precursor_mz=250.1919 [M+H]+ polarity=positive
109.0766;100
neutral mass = 249.1841
candidate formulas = C14H23N3O (+2.1 ppm), C12H28NO2P (-4.6 ppm), C7H20FN9 (+8.2 ppm); 5 CHNOPSFCl formulas within 10 ppm
formula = C14H23N3O
fragments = 109.0766 C6H9N2+
smiles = Cc1c(CNC2CCCC23CCCO3)cnn1C
instrument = Bruker timsTOF Pro 2
collision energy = 60 eV
ccs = 160.2
